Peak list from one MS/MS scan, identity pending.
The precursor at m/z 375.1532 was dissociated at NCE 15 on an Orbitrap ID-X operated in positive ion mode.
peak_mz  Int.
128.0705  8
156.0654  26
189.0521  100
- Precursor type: [M+H]+
- Exact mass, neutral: 374.1453
- What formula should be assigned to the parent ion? C17H22F3N2O4+
- Main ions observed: 189.0521 C9H8F3O+, 156.0654 C7H10NO3+, 128.0705 C6H10NO2+
- Can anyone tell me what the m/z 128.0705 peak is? C6H10NO2+
- The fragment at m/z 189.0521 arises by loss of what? C8H14N2O3
- Deduce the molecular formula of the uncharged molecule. C17H21F3N2O4
- From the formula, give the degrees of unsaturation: 7
- Which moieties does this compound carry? amide; alcohol; benzene ring; pyrrolidine; trifluoromethyl
- What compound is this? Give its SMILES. CC(=O)N1CC(O)CC1C(=O)N(C)Cc1ccc(OCC(F)(F)F)cc1
